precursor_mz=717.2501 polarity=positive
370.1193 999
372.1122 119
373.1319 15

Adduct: [2M+Na]+
Formula: C17H21N3O3S
Precursor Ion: C34H42N6NaO6S2+
Instrument: Bruker timsTOF Pro 2
Collision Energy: 20 eV
Ccs: 268.8
